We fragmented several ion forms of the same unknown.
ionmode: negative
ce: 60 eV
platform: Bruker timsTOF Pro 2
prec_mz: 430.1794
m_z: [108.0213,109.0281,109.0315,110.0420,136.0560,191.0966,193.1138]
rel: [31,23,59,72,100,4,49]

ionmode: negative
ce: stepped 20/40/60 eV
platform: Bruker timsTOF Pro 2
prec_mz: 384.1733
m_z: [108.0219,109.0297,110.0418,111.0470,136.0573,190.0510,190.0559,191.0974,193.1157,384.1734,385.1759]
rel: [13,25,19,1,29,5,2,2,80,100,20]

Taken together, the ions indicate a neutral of 385.1812 from 430.1794 as [M+HCOO]-; 385.1806 from 384.1733 as [M-H]-.
Q: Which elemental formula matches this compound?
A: C21H24FN3O3
Q: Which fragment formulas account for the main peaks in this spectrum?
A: from the [M+HCOO]- precursor, 193.1138 C11H14FN2-, 136.0560 C8H7FN-, 110.0420 C6H5FN-, 109.0281 C6H5O2-
Q: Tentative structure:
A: O=C(NCC1COc2ccccc2O1)N1CCC(Nc2ccc(F)cc2)CC1
Q: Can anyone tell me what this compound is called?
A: N-[(2,3-dihydro-1,4-benzodioxin-2-yl)methyl]-4-[(4-fluorophenyl)amino]piperidine-1-carboxamide
